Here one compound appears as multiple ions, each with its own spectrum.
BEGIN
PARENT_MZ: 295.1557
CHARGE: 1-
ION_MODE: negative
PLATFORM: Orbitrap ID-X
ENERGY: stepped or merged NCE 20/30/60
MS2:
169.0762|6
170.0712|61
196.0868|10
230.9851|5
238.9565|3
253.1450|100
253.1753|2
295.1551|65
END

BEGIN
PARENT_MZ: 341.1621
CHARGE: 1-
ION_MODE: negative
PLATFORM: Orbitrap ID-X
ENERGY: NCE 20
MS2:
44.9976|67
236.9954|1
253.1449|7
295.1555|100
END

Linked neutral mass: 296.1630 from 295.1557 as [M-H]-, 296.1639 from 341.1621 as [M+HCOO]-
Question: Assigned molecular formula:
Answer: C17H20N4O
Question: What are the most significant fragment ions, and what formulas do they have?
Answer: from the [M-H]- precursor, 253.1450 C15H17N4-; 196.0868 C12H10N3-; 170.0712 C10H8N3-; 169.0762 C11H9N2-
Question: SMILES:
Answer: CC(=O)N1CCC(Nc2cc(-c3ccccc3)ncn2)CC1
